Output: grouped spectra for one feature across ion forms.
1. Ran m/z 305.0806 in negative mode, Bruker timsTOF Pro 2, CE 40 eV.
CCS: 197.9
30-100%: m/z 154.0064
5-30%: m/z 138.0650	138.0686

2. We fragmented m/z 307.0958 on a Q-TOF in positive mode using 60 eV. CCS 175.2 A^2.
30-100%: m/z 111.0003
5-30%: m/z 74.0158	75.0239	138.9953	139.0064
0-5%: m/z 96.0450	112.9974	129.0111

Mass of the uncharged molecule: 306.0879 from 305.0806 as [M-H]-; 306.0885 from 307.0958 as [M+H]+.
What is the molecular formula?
C14H15ClN4O2
Assign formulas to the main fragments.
from the [M-H]- precursor, 154.0064 C7H5ClNO-
Annotation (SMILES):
O=C(NCc1nnc(C2CCCO2)[nH]1)c1cccc(Cl)c1
Compound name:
3-chloro-N-{[5-(oxolan-2-yl)-4H-1,2,4-triazol-3-yl]methyl}benzamide
